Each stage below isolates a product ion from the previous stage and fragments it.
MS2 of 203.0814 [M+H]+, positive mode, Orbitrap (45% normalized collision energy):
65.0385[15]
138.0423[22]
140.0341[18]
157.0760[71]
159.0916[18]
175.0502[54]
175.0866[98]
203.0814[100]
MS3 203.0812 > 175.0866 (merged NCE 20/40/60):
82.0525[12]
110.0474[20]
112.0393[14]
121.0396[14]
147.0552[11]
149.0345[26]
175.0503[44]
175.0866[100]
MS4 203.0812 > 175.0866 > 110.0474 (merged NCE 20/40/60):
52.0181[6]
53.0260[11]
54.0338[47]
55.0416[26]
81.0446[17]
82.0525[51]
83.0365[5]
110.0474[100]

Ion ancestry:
C11H11N2O2+ -(CO)-> C10H11N2O+
FORMULA: C11H10N2O2
SMILES: O=C(O)c1ccc2nc(C3CC3)cn2c1
